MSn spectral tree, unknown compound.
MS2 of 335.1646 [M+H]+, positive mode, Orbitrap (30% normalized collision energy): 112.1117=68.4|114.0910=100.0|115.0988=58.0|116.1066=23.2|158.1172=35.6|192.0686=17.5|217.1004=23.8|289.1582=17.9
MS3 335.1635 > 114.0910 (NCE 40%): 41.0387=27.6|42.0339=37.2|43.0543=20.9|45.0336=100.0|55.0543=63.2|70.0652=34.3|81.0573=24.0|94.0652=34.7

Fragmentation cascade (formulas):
C14H27N2O5S+ -(C8H15NO4S)-> C6H12NO+
Elemental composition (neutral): C14H26N2O5S. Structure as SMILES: CC1(C)CCN(S(=O)(=O)N2CCOC(C)(C)C2)C(C(=O)O)C1.
